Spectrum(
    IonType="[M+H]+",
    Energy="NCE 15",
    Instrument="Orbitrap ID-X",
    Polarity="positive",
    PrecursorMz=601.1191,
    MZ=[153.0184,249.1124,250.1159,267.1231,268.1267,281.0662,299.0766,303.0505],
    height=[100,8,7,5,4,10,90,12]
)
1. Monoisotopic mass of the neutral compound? 600.1115
2. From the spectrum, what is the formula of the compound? C28H24O15
3. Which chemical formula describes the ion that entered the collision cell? C28H25O15+
4. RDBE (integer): 17
5. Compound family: Flavonoid glycosides
6. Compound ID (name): 3''-Galloylquercitrin
7. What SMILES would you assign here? CC1OC(Oc2c(-c3ccc(O)c(O)c3)oc3cc(O)cc(O)c3c2=O)C(O)C(OC(=O)c2cc(O)c(O)c(O)c2)C1O
